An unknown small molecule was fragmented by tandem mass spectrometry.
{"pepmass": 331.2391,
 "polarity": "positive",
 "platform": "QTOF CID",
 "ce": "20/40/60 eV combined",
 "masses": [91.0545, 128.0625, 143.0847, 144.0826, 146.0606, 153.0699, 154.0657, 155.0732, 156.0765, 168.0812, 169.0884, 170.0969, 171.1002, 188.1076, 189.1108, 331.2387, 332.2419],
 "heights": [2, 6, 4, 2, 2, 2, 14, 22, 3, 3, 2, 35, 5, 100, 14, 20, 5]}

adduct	[M+H]+
formula	C20H30N2O2
smiles	COC1CCN(C(=O)c2cc(C)ccc2N2CCCC2)CC1(C)C
